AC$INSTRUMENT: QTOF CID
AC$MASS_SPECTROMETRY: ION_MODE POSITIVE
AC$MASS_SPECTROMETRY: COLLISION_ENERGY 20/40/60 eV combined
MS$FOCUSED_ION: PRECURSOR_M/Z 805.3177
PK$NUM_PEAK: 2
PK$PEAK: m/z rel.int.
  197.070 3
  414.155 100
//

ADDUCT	[2M+Na]+
FORMULA	C21H21N5O3
FRAGMENTS	414.155 C21H21N5NaO3+
SMILES	COc1ccc(-n2nnc(C(=O)N3Cc4ccccc4CC3C(N)=O)c2C)cc1
